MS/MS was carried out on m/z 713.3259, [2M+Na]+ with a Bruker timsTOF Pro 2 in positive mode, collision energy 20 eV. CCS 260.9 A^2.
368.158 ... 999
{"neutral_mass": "345.1689", "formula": "C18H23N3O4", "fragments": "368.158 C18H23N3NaO4+", "rdbe": "9"}
